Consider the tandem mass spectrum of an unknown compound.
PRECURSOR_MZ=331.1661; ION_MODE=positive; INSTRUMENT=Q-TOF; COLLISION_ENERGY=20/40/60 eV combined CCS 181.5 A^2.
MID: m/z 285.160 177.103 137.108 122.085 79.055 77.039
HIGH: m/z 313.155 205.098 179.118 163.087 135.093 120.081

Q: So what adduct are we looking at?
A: [M+H]+
Q: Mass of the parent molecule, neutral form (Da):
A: 330.1580
Q: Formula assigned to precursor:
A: C18H23N2O4+
Q: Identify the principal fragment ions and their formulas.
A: 313.155 C18H21N2O3+; 205.098 C11H13N2O2+; 179.118 C10H15N2O+; 163.087 C9H11N2O+; 120.081 C8H10N+
Q: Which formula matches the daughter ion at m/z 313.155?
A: C18H21N2O3+
Q: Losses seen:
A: H2O (water) to 313.155
Q: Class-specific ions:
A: 77.039 = phenyl
Q: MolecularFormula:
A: C18H22N2O4
Q: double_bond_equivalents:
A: 9
Q: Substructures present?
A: carboxylic acid; amide; benzene ring
Q: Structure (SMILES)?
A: CC(=O)Nc1c(C)ccc(NC(=O)C2CC=CCC2C(=O)O)c1C
